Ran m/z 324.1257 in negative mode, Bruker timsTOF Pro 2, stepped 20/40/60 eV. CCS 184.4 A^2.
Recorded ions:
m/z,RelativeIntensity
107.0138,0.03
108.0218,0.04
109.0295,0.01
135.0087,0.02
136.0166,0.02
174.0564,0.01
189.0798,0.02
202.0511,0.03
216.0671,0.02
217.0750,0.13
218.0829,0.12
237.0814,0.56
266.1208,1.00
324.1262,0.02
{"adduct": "[M-H]-", "formula": "C16H20FNO5", "groups": "carboxylic acid; amide; benzene ring; pyrrolidine", "smiles": "CCOc1cc(C(=O)N2CC(C)C(F)C2)ccc1OCC(=O)O"}
